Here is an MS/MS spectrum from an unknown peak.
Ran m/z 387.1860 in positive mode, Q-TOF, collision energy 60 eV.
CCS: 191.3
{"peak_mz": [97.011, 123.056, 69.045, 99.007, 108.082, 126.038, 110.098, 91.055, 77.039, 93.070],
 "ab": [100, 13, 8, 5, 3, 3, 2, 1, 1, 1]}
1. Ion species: [M+H]+
2. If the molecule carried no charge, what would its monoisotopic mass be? 386.1776
3. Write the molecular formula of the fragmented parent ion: C20H27N4O2S+
4. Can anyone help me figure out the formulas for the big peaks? 123.056 C6H7N2O+, 97.011 C5H5S+, 69.045 C3H5N2+
5. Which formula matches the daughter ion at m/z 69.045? C3H5N2+
6. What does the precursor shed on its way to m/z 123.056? C14H20N2OS
7. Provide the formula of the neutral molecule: C20H26N4O2S
8. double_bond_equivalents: 10
9. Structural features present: amide; piperidine; thiophene; pyrazole
10. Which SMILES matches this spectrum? CC(=O)N(Cc1ccsc1)C1CC12CCN(C(=O)CCn1cccn1)CC2
